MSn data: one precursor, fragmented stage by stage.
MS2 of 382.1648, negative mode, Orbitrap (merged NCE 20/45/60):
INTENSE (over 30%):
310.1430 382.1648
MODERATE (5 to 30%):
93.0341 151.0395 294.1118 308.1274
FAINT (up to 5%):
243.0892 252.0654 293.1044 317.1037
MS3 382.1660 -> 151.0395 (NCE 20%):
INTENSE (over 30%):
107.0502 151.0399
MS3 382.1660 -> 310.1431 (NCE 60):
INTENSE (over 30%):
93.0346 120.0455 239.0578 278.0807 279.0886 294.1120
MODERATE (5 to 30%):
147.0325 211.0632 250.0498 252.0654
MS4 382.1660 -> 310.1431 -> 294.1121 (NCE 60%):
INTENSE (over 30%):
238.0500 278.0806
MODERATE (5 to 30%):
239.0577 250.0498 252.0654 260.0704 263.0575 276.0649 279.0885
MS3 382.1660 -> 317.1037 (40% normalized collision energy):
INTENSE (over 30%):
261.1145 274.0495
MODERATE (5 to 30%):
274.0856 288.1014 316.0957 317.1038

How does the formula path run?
C22H24NO5- -(C3H4O2)-> C19H20NO3- -(CH4)-> C18H16NO3-
C22H24NO5- -(C2H9O2)-> C20H15NO3-
Precursor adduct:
[M-H]-
Top-ranked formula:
C22H25NO5
Classification:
Phenylquinolines
Translate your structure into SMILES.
COc1ccc(C2(O)c3c(ccc(CC=C(C)C)c3O)NC(=O)C2OC)cc1
Known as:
peniprequinolone
